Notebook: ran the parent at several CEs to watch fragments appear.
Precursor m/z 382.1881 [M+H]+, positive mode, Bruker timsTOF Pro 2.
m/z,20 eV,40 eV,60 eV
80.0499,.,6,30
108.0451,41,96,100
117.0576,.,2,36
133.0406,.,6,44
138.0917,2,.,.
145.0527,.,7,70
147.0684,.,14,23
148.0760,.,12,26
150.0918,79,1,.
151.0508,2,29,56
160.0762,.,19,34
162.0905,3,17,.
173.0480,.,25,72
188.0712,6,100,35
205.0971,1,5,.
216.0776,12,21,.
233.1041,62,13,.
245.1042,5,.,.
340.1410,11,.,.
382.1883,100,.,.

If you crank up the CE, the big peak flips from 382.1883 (C20H24N5O3+) to 108.0451 (C6H6NO+).
Question: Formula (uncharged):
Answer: C20H23N5O3
Question: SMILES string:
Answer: CCCOc1ccc(CNC(=O)c2nnn(-c3ccc(OC)cc3)c2C)cn1
Question: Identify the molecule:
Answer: 1-(4-methoxyphenyl)-5-methyl-N-[(6-propoxypyridin-3-yl)methyl]-1H-1,2,3-triazole-4-carboxamide
